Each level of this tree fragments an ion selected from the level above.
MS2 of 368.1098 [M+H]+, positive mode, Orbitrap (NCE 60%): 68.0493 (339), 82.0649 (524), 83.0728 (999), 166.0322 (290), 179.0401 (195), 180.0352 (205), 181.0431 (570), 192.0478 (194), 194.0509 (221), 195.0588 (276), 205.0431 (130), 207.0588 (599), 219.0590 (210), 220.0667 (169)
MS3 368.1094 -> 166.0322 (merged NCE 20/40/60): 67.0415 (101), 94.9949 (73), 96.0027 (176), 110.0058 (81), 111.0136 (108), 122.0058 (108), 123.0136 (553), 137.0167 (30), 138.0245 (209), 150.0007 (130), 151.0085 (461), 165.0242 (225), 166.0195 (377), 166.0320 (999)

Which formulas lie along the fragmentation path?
C16H22N3O3S2+ -(C8H14N2O2S)-> C8H8NOS+
Elemental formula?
C16H21N3O3S2
Which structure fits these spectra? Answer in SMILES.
COc1ccc2sc(N3CCCN(S(=O)(=O)C4CC4)CC3)nc2c1
